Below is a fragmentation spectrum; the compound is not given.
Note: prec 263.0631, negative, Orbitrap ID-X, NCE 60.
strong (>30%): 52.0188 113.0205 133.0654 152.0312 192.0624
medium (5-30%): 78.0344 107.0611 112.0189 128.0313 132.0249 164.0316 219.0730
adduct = [M-H]-
formula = C13H10F2N2O2
smiles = O=C(O)c1nn(-c2ccc(F)c(F)c2)c2c1CCC2
name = 1-(3,4-difluorophenyl)-1H,4H,5H,6H-cyclopenta[c]pyrazole-3-carboxylic acid
